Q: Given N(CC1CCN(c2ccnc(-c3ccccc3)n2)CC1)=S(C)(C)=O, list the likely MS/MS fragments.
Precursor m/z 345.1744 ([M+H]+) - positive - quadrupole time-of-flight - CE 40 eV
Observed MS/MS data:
high [over 30%]	315.128
mid [5 to 30%]	197.096, 238.134, 239.142, 252.150, 267.161
low [up to 5%]	184.087, 185.095, 345.174
CCS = 189.0
